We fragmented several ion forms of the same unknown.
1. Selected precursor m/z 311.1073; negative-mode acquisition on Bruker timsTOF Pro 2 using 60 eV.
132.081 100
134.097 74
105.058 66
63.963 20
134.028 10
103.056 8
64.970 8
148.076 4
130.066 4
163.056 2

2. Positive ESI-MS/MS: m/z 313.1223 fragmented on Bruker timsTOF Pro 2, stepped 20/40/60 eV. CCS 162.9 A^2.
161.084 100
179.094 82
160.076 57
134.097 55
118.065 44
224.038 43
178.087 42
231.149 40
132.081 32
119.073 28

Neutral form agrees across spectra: 312.1146 from 311.1073 as [M-H]-; 312.1150 from 313.1223 as [M+H]+.
- Elemental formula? C14H20N2O4S
- Product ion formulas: from the [M-H]- precursor, 134.097 C9H12N-; 134.028 C4H8NO2S-; 132.081 C9H10N-; 105.058 C7H7N-; 63.963 O2S-
- What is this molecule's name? 3-{3-[methyl(pyrrolidine-1-sulfonyl)amino]phenyl}propanoic acid
- SMILES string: CN(c1cccc(CCC(=O)O)c1)S(=O)(=O)N1CCCC1
